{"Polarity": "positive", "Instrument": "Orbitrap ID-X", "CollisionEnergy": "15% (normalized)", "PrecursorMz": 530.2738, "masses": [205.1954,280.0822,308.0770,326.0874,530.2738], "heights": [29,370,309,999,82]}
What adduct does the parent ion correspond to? [M+H]+. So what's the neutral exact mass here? 529.2676. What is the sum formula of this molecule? C29H39NO8. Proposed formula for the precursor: C29H40NO8+. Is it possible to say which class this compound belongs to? Carboxylic acids and derivatives / Amino acids, peptides, and analogues. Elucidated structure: COc1cc2c(c(O)c1OCC=C(C)CCC=C(C)CCC=C(C)C)CN(C(CCC(=O)O)C(=O)O)C2=O.
